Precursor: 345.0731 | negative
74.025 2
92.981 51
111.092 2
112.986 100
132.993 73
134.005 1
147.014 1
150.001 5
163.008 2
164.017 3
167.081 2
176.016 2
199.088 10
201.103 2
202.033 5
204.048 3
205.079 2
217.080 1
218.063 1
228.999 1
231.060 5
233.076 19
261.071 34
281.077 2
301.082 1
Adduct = [M-H]-
Candidate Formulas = C15H20FO4PS (-0.1 ppm), C14H16F2N2O4S (+1.4 ppm), C9H12ClFN10O2 (-3.9 ppm); 111 CHNOPSFCl formulas within 10 ppm
Formula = C14H16F2N2O4S
Groups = carboxylic acid; amide; lactam; thiophene
Smiles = O=C(O)CN1CCCCC(NC(=O)c2cscc2C(F)F)C1=O
Name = 2-{3-[4-(difluoromethyl)thiophene-3-amido]-2-oxoazepan-1-yl}acetic acid
Instrument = Bruker timsTOF Pro 2
Collision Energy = 40 eV
Ccs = 175.9
